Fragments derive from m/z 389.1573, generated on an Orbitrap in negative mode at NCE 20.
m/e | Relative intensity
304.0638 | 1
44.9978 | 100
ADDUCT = [M+HCOO]-
CANDIDATE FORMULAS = C14H22F2N6S (-1.1 ppm), C16H20N6O3 (-1.7 ppm), C11H20F4N6O2 (+2.1 ppm); 32 CHNOPSFCl formulas within 5 ppm
FORMULA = C16H20N6O3
SMILES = CCNC(=O)N1CCN(C(=O)Cn2nnc3ccccc3c2=O)CC1
NAME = N-ethyl-4-[2-(4-oxo-3,4-dihydro-1,2,3-benzotriazin-3-yl)acetyl]piperazine-1-carboxamide
